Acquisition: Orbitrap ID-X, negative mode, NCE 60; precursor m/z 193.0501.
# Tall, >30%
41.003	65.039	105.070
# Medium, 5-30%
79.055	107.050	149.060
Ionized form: [M-H]-
Identify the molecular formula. C10H10O4
Which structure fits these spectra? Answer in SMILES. O=C(O)CC1COc2cc(O)ccc21
